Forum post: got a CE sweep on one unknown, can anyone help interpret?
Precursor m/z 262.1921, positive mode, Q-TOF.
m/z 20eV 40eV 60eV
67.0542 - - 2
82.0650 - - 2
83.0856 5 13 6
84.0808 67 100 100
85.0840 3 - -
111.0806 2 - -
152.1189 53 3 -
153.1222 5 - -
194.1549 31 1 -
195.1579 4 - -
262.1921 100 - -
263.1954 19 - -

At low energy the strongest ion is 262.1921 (C15H24N3O+), but at high energy 84.0808 (C5H10N+) outgrows it.
Which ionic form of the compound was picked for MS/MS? [M+H]+. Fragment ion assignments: 194.1549 C12H20NO+, 152.1189 C8H14N3+, 84.0808 C5H10N+, 83.0856 C6H11+. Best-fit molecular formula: C15H23N3O. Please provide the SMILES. O=C(CC1CCCC1)N1CCCC(n2cccn2)C1. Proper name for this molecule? 2-cyclopentyl-1-[3-(1H-pyrazol-1-yl)piperidin-1-yl]ethan-1-one.
